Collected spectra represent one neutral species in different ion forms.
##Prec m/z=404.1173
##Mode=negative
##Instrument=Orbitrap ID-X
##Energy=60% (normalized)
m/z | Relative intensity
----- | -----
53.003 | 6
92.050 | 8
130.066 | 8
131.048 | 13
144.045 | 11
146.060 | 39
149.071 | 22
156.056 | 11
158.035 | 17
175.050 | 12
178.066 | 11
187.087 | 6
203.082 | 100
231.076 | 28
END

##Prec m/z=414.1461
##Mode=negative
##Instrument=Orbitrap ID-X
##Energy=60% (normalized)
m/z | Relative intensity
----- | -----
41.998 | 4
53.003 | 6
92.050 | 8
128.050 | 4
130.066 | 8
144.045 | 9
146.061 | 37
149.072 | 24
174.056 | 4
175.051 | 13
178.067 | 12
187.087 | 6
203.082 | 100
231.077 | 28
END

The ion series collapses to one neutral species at 369.1479 from 404.1173 as [M+Cl]-; 369.1479 from 414.1461 as [M+HCOO]-.
Anyone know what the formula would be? C20H20FN3O3
Exercise: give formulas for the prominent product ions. from the [M+HCOO]- precursor, 231.077 C12H11N2O3-, 203.082 C11H11N2O2-, 175.051 C9H7N2O2-, 149.072 C8H9N2O-, 146.061 C9H8NO-
Structure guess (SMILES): CNC(=O)c1cccc(NC(=O)C2CC(=O)N(c3ccc(F)c(C)c3)C2)c1
